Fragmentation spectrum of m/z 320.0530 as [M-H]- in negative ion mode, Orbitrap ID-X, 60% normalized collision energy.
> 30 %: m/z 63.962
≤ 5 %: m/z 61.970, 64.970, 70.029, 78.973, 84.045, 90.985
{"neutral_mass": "321.0602", "candidate_formulas": "C13H17ClFNO3S (+0.3 ppm), C13H15Cl2F2N3 (-2.6 ppm), C22H11NS (-2.9 ppm), C8H18Cl2FN5OS (+3.0 ppm), C8H21Cl2N5S2 (-3.9 ppm); 38 CHNOPSFCl formulas within 5 ppm", "formula": "C13H17ClFNO3S", "fragments": "64.970 HO2S-; 63.962 O2S-", "smiles": "O=S(=O)(Cc1ccc(F)c(Cl)c1)NC1CCCOCC1"}
